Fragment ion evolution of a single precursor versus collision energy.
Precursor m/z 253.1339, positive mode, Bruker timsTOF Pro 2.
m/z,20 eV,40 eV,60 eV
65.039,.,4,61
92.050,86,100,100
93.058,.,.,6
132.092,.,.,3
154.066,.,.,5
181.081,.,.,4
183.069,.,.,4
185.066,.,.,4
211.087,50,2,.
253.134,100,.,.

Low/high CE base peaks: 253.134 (C16H17N2O+) / 92.050 (C6H6N+).
ADDUCT: [M+H-H2O]+
FORMULA: C16H18N2O2
SMILES: CC(C)Oc1ccc(C(=O)NCc2ccccn2)cc1
